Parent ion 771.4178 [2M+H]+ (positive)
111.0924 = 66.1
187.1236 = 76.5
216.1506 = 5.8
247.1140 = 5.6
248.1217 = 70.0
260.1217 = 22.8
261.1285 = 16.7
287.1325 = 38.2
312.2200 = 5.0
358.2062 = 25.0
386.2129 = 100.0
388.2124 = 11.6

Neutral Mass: 385.2049
Formula: C19H27N7S
Precursor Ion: C38H55N14S2+
Smiles: CCCCn1nnnc1CSc1nnc(-c2ccc(C(C)(C)C)cc2)n1C
Instrument: Bruker timsTOF Pro 2
Collision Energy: 60 eV
Ccs: 285.4
